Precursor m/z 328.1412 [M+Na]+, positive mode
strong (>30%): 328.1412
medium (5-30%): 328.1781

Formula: C19H19N3O
Instrument: Orbitrap ID-X
Collision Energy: NCE 20
